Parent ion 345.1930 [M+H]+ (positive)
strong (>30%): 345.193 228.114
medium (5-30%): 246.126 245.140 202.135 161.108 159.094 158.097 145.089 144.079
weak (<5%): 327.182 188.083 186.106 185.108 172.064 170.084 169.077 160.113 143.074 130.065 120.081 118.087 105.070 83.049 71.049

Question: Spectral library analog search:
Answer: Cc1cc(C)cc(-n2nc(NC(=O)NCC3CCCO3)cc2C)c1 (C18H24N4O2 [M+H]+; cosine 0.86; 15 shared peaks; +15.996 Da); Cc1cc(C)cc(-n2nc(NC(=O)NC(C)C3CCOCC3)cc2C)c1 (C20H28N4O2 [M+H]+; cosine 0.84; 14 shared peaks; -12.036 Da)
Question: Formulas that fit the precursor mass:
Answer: C18H24N4O3 (+2.6 ppm), C16H26F2N4S (+3.2 ppm), C14H30ClFN2O4 (-6.1 ppm), C15H30F2O4S (+7.1 ppm), C15H28N4O3S (-7.2 ppm); 42 CHNOPSFCl formulas within 10 ppm
Question: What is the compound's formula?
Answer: C18H24N4O3
Question: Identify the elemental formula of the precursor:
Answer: C18H25N4O3+
Question: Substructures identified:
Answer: alcohol; urea; benzene ring; pyrazole
Question: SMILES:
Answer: Cc1cc(C)cc(-n2nc(NC(=O)NC3(CO)CCOC3)cc2C)c1
Question: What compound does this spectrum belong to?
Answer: 3-[1-(3,5-dimethylphenyl)-5-methyl-1H-pyrazol-3-yl]-1-[3-(hydroxymethyl)oxolan-3-yl]urea
Question: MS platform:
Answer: Bruker timsTOF Pro 2
Question: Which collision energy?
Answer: 20/40/60 eV combined
Question: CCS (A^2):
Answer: 191.2
